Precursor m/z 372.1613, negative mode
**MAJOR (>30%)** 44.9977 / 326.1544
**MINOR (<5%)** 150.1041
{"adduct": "[M+HCOO]-", "formula": "C15H25N3O3S", "fragments": "326.1544 C15H24N3O3S-", "neutral_losses": "CH2O2 (formic acid from the adduct) to 326.1544", "smiles": "O=S(=O)(CCC1CCCOC1)N1CCCC(c2ccn[nH]2)C1", "instrument": "Orbitrap ID-X", "collision_energy": "15% (normalized)"}
